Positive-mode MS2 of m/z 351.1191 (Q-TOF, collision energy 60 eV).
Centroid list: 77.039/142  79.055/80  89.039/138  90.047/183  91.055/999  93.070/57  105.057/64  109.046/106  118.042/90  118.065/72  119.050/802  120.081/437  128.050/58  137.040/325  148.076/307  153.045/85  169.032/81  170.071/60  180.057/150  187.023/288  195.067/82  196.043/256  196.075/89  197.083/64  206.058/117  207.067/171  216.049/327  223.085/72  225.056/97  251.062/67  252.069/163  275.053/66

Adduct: [M+H]+
Formula: C15H13F3N6O
Rdbe: 11
Smiles: CNC(=O)c1cccc(CNc2nc(C(F)(F)F)nc3[nH]cnc23)c1
